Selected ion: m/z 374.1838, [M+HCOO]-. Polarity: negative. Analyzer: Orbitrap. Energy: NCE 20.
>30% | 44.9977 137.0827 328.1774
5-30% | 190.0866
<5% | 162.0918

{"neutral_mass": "329.1852", "candidate_formulas": "C9H25ClFN9O (+0.4 ppm), C17H23N5O2 (+1.3 ppm), C14H27ClF3N3 (+3.1 ppm); 12 CHNOPSFCl formulas within 5 ppm", "formula": "C17H23N5O2", "fragments": "328.1774 C17H22N5O2-, 190.0866 C11H12NO2-, 137.0827 C6H9N4-", "smiles": "Cc1nc2n(n1)CCN(C(=O)NCc1ccc(C(C)(C)O)cc1)C2"}
